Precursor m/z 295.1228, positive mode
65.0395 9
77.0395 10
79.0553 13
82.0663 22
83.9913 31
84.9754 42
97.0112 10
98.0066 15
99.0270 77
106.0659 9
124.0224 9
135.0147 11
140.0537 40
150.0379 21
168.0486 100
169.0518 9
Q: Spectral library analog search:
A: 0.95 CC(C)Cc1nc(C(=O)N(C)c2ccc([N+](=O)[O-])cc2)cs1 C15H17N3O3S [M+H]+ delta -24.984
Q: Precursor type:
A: [M+H]+
Q: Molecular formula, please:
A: C13H18N4O2S
Q: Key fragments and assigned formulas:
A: 168.0486 C8H10NOS+; 150.0379 C8H8NS+; 140.0537 C7H10NS+; 135.0147 C7H5NS+; 124.0224 C6H6NS+; 98.0066 C4H4NS+; 83.9913 C3H2NS+
Q: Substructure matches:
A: amide, thiazole
Q: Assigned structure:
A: Cc1nc(CN(C)C(=O)c2csc(CC(C)C)n2)no1
Q: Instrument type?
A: Bruker timsTOF Pro 2
Q: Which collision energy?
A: 60 eV
Q: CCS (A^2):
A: 166.4
